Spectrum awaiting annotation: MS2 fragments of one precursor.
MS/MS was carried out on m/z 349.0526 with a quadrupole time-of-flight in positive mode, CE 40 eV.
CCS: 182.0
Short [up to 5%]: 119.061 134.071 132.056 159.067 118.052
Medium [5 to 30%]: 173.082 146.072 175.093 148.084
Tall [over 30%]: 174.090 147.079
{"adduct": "[M+H]+", "formula": "C15H13ClN4O2S", "groups": "aniline nitrogen, sulfonamide, benzene ring, aryl chloride", "smiles": "Cn1cnc(-c2cccc(NS(=O)(=O)c3ccccc3Cl)c2)n1"}
